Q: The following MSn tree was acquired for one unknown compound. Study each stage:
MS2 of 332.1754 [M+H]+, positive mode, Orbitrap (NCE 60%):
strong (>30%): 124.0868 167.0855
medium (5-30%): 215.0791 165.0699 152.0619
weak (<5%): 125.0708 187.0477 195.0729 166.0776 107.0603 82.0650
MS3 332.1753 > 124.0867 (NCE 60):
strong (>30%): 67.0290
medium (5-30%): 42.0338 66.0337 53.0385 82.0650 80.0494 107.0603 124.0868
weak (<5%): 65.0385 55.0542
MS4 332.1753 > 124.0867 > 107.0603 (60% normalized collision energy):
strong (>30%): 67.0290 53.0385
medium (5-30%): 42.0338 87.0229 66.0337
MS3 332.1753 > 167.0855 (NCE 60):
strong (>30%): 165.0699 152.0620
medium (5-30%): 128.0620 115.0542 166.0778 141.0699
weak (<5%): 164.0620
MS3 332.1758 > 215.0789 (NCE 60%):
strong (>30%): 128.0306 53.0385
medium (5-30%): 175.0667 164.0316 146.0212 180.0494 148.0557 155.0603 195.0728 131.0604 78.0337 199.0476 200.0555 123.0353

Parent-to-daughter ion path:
C21H22N3O+ -(C15H12O)-> C6H10N3+ -(H3N)-> C6H7N2+
C21H22N3O+ -(C8H11N3O)-> C13H11+
{"formula": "C21H21N3O", "smiles": "Cc1cc(C)nc(NC(=O)CC(c2ccccc2)c2ccccc2)n1"}
